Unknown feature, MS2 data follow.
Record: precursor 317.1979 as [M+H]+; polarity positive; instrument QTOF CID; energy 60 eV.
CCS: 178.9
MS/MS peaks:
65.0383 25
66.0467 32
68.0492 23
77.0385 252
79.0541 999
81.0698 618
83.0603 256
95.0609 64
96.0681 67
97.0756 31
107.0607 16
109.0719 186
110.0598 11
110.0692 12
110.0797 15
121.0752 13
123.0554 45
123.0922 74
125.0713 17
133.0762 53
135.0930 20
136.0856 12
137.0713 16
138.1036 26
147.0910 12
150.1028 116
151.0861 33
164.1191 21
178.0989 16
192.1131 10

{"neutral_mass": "316.1899", "formula": "C17H24N4O2", "groups": "amide; lactam; imidazole", "smiles": "CC(C(=O)NC1CCC(=O)N(C)C1c1nccn1C)=C1CCC1"}
